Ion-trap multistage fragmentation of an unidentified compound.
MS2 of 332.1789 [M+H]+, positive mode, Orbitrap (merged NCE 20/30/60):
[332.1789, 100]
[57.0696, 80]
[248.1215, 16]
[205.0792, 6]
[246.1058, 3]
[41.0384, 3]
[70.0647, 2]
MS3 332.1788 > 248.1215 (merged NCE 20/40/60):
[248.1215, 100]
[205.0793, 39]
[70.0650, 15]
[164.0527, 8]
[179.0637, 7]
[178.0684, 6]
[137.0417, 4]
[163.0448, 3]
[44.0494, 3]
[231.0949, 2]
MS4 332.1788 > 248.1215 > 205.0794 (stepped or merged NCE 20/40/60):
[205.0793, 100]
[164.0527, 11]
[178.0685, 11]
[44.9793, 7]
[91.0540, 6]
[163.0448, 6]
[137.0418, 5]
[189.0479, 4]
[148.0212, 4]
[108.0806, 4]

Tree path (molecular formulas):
C18H26N3OS+ -(C5H8O)-> C13H18N3S+ -(C2H5N)-> C11H13N2S+
Predicted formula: C18H25N3OS. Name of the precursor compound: 1-[4-(4,7-dimethyl-1,3-benzothiazol-2-yl)piperazin-1-yl]-2,2-dimethylpropan-1-one. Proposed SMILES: Cc1ccc(C)c2sc(N3CCN(C(=O)C(C)(C)C)CC3)nc12.
